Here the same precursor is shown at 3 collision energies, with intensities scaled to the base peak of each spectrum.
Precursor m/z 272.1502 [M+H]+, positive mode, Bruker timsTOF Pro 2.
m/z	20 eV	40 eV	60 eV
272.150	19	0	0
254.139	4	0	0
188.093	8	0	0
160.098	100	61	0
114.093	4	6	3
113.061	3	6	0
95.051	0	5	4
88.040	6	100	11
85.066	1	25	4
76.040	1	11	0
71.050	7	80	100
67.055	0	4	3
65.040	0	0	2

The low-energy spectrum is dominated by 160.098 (C7H14NO3+), the high-energy spectrum by 71.050 (C4H7O+).
1. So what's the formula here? C13H21NO5
2. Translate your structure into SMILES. O=C(O)CN(C(=O)CC1CCCO1)C1CCOCC1
